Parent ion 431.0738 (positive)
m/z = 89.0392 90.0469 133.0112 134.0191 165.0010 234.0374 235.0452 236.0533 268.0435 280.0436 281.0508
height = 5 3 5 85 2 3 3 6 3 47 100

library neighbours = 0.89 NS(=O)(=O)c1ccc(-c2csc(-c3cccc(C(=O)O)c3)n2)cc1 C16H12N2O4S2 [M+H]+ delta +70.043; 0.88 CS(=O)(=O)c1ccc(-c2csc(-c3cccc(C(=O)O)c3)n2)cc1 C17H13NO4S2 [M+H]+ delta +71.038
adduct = [M+H]+
candidate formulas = C20H18N2O5S2 (+1.9 ppm), C13H18ClF6N2O3P (+4.1 ppm), C14H24Cl2F4N2S2 (-6.7 ppm), C11H19Cl2F3N4O6 (+7.3 ppm), C23H12ClFN4O2 (+7.5 ppm); 330 CHNOPSFCl formulas within 10 ppm
formula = C20H18N2O5S2
precursor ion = C20H19N2O5S2+
fragments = 280.0436 C16H10NO2S+, 236.0533 C15H10NS+, 234.0374 C15H8NS+, 89.0392 C7H5+
smiles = O=C(O)c1cccc(-c2nc(-c3ccc(S(=O)(=O)N4CCOCC4)cc3)cs2)c1
instrument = Bruker timsTOF Pro 2
collision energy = 60 eV
ccs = 210.9
